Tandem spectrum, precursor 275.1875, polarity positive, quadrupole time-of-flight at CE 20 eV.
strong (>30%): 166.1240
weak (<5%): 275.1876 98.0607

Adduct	[M+H]+
Formula	C15H22N4O
Precursor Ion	C15H23N4O+
Fragments	166.1240 C10H16NO+
Rdbe	7
Smiles	C1CCCC12CC2C(=O)NCCn1cnnc1C1CC1
